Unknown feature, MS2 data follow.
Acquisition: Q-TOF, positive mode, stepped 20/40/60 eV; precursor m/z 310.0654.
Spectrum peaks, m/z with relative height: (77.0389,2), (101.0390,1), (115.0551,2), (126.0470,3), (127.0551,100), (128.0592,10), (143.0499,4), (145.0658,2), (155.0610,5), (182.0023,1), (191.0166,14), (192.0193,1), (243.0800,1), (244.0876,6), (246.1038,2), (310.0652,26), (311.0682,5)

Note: [M+H]+ assumed; M = 310.0654 - 1.0073 = 309.0581 Da.
formula_candidates=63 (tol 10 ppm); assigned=C16H11N3O2S; error=+3.0 ppm; rdbe=13
Can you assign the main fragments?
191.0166 C10H7O2S+, loss of C6H5N3
127.0551 C10H7+, loss of C6H5N3O2S
126.0470 C10H6+, loss of C6H6N3O2S
Annotated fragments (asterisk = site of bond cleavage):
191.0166 *S(=O)(=O)c1cccc2ccccc12
127.0551 *c1cccc2ccccc12
126.0470 *c1cccc2ccccc12
ID: N#Cc1cccnc1NS(=O)(=O)c1cccc2ccccc12  FORMULA: C16H11N3O2S
